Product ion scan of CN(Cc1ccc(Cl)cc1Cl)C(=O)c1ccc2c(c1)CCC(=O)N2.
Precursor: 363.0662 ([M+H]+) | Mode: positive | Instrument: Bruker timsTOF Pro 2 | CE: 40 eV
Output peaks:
dominant (above 30% of base peak): 158.977 [C7H5Cl2+] 174.055 [C10H8NO2+] | intermediate (5-30%): 187.086 [C11H11N2O+] | minor (below 5%): 118.066 [C8H8N+] 146.059 [C9H8NO+]
Ion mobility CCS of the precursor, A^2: 186.6
